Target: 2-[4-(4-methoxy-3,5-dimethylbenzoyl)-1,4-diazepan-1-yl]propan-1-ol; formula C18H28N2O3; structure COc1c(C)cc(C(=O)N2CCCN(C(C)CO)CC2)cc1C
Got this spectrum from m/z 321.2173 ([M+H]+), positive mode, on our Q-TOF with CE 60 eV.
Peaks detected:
77.040; 29 C6H5+
79.055; 37 C6H7+
91.055; 31 C7H7+
103.055; 29 C8H7+
105.034; 5 C7H5O+
105.071; 100 C8H9+
107.086; 3 C8H11+
115.055; 7 C9H7+
119.050; 6 C8H7O+
120.058; 15 C8H8O+
135.081; 3 C9H11O+
163.076; 57 C10H11O2+
